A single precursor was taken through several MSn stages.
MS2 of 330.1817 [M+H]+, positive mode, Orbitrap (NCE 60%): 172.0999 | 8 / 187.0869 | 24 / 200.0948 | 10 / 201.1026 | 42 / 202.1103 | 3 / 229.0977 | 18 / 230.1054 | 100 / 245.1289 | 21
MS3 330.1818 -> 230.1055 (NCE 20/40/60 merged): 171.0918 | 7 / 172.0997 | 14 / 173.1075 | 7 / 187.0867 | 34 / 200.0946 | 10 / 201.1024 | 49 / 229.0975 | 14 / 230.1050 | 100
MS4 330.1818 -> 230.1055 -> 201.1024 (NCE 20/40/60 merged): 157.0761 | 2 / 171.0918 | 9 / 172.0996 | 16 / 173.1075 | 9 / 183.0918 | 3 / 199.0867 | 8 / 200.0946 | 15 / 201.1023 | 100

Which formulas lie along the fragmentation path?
C18H24N3O3+ -(C5H10NO)-> C13H14N2O2+ -(CHO)-> C12H13N2O+
{"formula": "C18H23N3O3", "name": "N-isopropyl-6,8-dimethoxy-4-methyl-1,3-dihydro-2H-pyrrolo[3,4-c]quinoline-2-carboxamide", "smiles": "COc1cc(OC)c2nc(C)c3c(c2c1)CN(C(=O)NC(C)C)C3"}
